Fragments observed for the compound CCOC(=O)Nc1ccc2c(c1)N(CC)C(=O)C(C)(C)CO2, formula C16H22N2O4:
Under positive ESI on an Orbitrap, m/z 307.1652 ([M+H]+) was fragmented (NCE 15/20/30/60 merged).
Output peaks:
strong (>30%): 261.1234 [C14H17N2O3+] 237.1234 [C12H17N2O3+]
medium (5-30%): 307.1650 [C16H23N2O4+] 207.0764 [C10H11N2O3+] 179.0451 161.0345 147.0551 [C8H7N2O+] 59.0490 [C3H7O+]
weak (<5%): 222.0998 [C11H14N2O3+] 205.0971 [C11H13N2O2+] 191.0814 [C10H11N2O2+] 175.0502 [C9H7N2O2+]
